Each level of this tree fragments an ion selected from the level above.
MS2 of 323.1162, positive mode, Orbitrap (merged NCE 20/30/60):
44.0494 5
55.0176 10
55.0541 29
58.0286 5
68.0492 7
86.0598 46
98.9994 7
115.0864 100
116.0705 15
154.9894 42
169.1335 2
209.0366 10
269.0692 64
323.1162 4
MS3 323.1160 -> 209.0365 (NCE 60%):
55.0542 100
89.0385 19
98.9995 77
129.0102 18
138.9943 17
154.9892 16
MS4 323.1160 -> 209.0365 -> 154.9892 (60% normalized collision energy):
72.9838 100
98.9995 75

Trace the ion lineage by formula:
C16H20ClN2O3+ -(C5H10N2O)-> C11H10ClO2+ -(C4H6)-> C7H4ClO2+
{"adduct": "[M+H]+", "formula": "C16H19ClN2O3", "smiles": "CNC(=O)C1CN(C(=O)c2c(Cl)cccc2OCC2CC2)C1"}
